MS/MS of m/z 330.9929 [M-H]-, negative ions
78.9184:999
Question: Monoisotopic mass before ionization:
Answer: 332.0008
Question: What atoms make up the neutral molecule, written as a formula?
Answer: C11H13BrN2O5
Question: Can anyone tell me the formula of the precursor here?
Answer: C11H12BrN2O5-
Question: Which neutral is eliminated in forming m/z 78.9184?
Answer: C11H12N2O5
Question: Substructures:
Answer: alcohol; pyrimidine
Question: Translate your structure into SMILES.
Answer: BrC=Cc1cn(C2CC(O)C(CO)O2)c(=O)[nH]c1=O
Question: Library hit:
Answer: Brivudine
Question: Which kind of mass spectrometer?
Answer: Orbitrap ID-X
Question: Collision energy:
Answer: 20% (normalized)
